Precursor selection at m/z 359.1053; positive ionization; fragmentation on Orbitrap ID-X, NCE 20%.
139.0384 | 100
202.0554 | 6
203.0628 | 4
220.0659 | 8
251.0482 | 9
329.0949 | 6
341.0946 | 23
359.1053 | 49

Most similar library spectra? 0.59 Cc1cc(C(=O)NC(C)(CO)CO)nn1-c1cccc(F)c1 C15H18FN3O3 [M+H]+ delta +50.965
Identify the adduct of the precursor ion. [M+H]+
Monoisotopic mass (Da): 358.0987
Which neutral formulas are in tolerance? C18H18N2O4S (-2.0 ppm), C11H20F5O5P (+3.3 ppm), C17H21F2O2PS (+3.4 ppm); 63 CHNOPSFCl formulas within 5 ppm
Neutral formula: C18H18N2O4S
Parent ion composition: C18H19N2O4S+
Q: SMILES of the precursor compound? COC(=O)c1ccc(CSc2ncc(CO)n2Cc2ccccc2)o1
